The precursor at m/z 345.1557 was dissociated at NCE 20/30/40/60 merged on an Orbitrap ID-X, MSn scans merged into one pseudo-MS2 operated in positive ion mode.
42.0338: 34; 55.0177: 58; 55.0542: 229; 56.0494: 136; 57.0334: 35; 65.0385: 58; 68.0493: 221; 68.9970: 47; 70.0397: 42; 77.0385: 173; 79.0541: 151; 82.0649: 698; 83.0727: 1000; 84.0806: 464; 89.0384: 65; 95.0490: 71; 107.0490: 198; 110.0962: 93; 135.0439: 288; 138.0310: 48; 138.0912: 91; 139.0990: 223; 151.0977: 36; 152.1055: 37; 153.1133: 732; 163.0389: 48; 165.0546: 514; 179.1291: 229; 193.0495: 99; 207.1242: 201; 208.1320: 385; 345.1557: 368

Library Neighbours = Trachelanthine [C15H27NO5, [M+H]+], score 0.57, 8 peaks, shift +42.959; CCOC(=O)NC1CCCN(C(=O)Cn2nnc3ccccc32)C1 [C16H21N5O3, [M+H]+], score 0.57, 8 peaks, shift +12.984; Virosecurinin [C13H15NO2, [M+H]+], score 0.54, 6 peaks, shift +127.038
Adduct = [M+H]+
Neutral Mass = 344.1485
Candidate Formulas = C17H20N4O4 (-0.1 ppm), C15H22F2N4OS (+0.5 ppm), C14H29FO4S2 (-2.1 ppm), C14H26F2O5S (+4.4 ppm); 32 CHNOPSFCl formulas within 5 ppm
Formula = C17H20N4O4
Fragments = 208.1320 C12H18NO2+; 179.1291 C9H15N4+; 165.0546 C9H9O3+; 153.1133 C7H13N4+; 135.0439 C8H7O2+; 84.0806 C5H10N+; 83.0727 C5H9N+; 82.0649 C5H8N+
Diagnostic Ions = 84.0806 = tetrahydropyridinium (piperidine type)
Groups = amide; benzene ring; piperidine
Smiles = CC(Oc1ccc2c(c1)OCO2)C(=O)N1CCC(n2nccn2)CC1
